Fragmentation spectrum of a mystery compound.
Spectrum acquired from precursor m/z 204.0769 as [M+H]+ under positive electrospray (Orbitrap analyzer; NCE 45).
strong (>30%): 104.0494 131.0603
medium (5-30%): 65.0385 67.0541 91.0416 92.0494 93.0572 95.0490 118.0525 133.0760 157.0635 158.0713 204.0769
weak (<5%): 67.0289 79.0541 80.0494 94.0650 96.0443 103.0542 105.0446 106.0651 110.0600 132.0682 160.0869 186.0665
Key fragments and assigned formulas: 186.0665 C10H8N3O+; 160.0869 C9H10N3+; 158.0713 C9H8N3+; 157.0635 C9H7N3+. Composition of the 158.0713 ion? C9H8N3+. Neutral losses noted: H2O (water) to 186.0665, CO2 (carbon dioxide) to 160.0869, CH2O2 (formic acid (or H2O + CO)) to 158.0713. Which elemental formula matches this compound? C10H9N3O2. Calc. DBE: 8. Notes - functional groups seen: carboxylic acid; pyrazole; pyrimidine. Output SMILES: C1(c2ccnc3cc(C(=O)O)nn23)CC1.
